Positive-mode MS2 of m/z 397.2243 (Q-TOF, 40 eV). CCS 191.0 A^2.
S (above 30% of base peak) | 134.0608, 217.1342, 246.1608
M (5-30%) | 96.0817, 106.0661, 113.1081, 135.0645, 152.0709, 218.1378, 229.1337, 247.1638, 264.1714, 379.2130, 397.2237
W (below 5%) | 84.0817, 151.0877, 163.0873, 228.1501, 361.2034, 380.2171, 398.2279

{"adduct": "[M+H]+", "formula": "C22H28N4O3", "smiles": "Cc1ccncc1CC(=O)NCC1(O)CCN(C(=O)Cc2cnccc2C)CC1"}
